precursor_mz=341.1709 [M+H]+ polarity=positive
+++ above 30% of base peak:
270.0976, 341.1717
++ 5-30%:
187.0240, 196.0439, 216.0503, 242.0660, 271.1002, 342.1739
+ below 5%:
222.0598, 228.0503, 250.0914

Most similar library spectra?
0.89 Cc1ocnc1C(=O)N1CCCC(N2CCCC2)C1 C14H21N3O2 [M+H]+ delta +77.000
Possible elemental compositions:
C15H30FO3PS (-0.3 ppm), C17H22F6 (+3.1 ppm), C15H19F3N6 (+3.8 ppm), C16H33ClOS2 (-7.4 ppm), C15H25N4O3P (-8.2 ppm); 46 CHNOPSFCl formulas within 10 ppm
Which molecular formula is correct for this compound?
C15H19F3N6
Fragmentation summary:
270.0976 C11H11F3N5+, 242.0660 C9H7F3N5+, 216.0503 C7H5F3N5+
Structure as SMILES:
FC(F)(F)c1nc(N2CCCC2CN2CCCC2)c2nc[nH]c2n1
Identity:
6-{2-[(pyrrolidin-1-yl)methyl]pyrrolidin-1-yl}-2-(trifluoromethyl)-9H-purine
Which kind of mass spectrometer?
Bruker timsTOF Pro 2
Energy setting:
20/40/60 eV combined
Collision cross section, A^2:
169.5
